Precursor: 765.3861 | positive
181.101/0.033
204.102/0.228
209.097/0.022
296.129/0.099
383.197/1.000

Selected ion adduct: [2M+H]+
Determine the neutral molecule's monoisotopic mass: 382.1893
Based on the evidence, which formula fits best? C22H26N2O4
Annotate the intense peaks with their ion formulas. 383.197 C22H27N2O4+; 296.129 C18H18NO3+; 204.102 C12H14NO2+
Sum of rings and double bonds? 11
Chemical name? 2-(1-{4-[(morpholin-4-yl)methyl]phenyl}-N-(2-phenylethyl)formamido)acetic acid
Structure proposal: O=C(O)CN(CCc1ccccc1)C(=O)c1ccc(CN2CCOCC2)cc1
Which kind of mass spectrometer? Bruker timsTOF Pro 2
CE: 40 eV
Collision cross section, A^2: 276.0
